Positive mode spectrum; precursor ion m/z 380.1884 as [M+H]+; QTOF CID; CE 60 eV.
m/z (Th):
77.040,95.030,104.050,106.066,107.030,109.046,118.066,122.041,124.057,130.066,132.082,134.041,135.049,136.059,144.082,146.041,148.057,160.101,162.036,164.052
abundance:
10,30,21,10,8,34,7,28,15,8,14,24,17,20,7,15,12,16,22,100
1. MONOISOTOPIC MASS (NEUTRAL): 379.1808
2. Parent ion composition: C21H23FN5O+
3. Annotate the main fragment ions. 109.046 C7H6F+, 95.030 C6H4F+
4. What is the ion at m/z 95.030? C6H4F+
5. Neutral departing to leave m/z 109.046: C14H17N5O
6. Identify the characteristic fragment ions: 109.046 = fluorobenzyl
7. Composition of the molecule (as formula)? C21H22FN5O
8. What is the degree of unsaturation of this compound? 13
9. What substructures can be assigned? amide, aniline nitrogen, benzene ring, piperazine, aryl fluoride
10. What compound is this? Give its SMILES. CCC1CN(c2ccccc2)CCN1C(=O)c1cn(-c2ccc(F)cc2)nn1
